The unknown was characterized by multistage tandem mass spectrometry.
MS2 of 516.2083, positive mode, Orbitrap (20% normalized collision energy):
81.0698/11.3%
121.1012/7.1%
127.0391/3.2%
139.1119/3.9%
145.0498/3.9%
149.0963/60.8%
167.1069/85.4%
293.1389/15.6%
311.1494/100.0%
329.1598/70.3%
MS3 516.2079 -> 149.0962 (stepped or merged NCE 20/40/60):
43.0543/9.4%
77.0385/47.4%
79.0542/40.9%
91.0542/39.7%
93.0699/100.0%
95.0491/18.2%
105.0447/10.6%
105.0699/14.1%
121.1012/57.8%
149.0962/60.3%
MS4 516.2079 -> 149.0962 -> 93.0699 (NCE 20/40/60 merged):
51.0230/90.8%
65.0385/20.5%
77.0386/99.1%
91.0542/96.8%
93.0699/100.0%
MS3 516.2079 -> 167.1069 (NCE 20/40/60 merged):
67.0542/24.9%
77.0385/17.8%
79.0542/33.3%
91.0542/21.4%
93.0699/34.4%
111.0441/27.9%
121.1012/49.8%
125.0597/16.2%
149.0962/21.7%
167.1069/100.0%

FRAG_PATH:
C23H34NO12+ -(C13H21NO11)-> C10H13O+ -(C3H4O)-> C7H9+
C23H34NO12+ -(C13H19NO10)-> C10H15O2+
1. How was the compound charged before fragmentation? [M+NH4]+
2. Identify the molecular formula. C23H30O12
3. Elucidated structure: CC(C)(O)C1CC=C(C(=O)OCC2OC(Oc3c(O)cc(C(=O)O)cc3O)C(O)C(O)C2O)CC1
4. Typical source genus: Eucalyptus
